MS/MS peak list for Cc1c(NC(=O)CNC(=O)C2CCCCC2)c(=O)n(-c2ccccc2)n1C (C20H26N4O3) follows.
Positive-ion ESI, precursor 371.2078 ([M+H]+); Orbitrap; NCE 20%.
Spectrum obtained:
++, 5-30%:
214.0977 [C12H12N3O+] / 261.1348 [C13H17N4O2+] / 353.1971 [C20H25N4O2+]
+++, above 30% of base peak:
204.1132 [C11H14N3O+] / 371.2076 [C20H27N4O3+]
